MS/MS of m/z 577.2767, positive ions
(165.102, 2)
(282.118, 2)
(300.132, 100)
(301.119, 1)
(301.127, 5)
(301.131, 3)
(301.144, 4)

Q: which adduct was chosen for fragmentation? [2M+Na]+
Neutral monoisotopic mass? 277.1426
Best-fit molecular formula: C14H19N3O3
Write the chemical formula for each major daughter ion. 300.132 C14H19N3NaO3+
Propose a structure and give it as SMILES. O(C)c1ncccc1NC(=O)CN1CCCCCC1=O
Which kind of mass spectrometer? Bruker timsTOF Pro 2
CE: stepped 20/40/60 eV
Collision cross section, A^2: 235.5
